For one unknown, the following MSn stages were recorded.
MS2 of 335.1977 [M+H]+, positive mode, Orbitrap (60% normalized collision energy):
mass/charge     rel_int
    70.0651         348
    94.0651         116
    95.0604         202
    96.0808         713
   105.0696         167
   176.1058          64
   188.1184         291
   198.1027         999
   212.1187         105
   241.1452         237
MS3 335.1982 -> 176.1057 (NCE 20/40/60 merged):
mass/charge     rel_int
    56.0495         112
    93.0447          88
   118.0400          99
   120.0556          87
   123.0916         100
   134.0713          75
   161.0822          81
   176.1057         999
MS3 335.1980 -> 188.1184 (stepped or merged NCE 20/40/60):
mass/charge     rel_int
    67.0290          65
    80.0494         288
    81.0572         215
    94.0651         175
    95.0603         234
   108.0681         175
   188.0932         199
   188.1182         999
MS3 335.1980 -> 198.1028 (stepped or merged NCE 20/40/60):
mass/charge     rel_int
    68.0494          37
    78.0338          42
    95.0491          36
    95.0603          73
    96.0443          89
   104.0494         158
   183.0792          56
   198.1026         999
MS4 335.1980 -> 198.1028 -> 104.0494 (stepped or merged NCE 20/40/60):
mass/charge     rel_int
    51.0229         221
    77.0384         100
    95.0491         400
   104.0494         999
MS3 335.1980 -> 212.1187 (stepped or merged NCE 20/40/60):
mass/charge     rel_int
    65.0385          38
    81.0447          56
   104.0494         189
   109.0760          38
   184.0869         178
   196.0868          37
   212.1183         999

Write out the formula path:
C19H23N6+ -(C8H9N3)-> C11H14N3+
C19H23N6+ -(C7H11N3)-> C12H12N3+
C19H23N6+ -(C6H9N3)-> C13H14N3+
1. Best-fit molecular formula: C19H22N6
2. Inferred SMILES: Cc1ccnc(CN2CCC(c3nc(-c4ccccc4)n[nH]3)CC2)n1
